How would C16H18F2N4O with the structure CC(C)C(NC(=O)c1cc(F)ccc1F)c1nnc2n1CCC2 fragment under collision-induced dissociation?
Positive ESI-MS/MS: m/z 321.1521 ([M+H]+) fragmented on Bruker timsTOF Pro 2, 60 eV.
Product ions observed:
82.040/8 [C3H4N3+]
82.066/3 [C5H8N+]
110.072/28 [C5H8N3+]
113.020/48 [C6H3F2+]
122.071/3 [C6H8N3+]
123.080/5
136.087/4 [C7H10N3+]
137.083/8
141.015/100 [C7H3F2O+]
149.095/3
164.119/7 [C9H14N3+]
Ion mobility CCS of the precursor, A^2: 174.6
